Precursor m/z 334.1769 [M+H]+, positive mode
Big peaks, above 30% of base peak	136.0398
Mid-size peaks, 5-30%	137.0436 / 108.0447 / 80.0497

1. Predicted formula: C17H23N3O4
2. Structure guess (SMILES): c1cc(C(=O)NC2CC(N(CC(=O)O)CC3CC3)C2)c(=O)[nH]c1C
3. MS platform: Bruker timsTOF Pro 2
4. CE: 60 eV
5. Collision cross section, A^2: 186.3
